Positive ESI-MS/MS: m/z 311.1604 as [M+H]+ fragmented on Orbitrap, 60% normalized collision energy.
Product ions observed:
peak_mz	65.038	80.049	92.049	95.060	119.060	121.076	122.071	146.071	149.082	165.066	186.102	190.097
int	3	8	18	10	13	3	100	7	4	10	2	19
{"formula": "C16H18N6O", "smiles": "O=C(c1cc2c(nn1)CCC2)N1CCN(c2ncccn2)CC1"}
